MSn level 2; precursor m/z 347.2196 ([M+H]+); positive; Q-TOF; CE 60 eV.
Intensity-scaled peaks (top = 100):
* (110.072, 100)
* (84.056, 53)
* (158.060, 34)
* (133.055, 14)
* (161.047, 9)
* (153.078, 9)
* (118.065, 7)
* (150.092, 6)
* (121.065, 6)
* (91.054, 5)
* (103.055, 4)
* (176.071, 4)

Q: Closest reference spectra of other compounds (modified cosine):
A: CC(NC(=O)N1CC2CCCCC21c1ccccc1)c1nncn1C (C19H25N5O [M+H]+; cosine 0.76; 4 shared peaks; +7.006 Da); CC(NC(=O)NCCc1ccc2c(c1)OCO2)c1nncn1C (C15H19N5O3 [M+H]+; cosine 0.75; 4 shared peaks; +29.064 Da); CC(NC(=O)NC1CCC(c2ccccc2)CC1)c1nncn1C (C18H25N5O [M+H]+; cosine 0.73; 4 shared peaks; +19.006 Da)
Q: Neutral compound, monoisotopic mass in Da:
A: 346.2117
Q: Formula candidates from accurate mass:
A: C17H26N6O2 (+1.7 ppm), C17H34N2OS2 (+3.1 ppm), C16H30N2O6 (+5.6 ppm); 29 CHNOPSFCl formulas within 10 ppm
Q: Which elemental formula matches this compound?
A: C17H26N6O2
Q: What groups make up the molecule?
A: methoxy, tertiary amine, urea, benzene ring
Q: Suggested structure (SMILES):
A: COc1cccc(C(CNC(=O)NC(C)c2nncn2C)N(C)C)c1
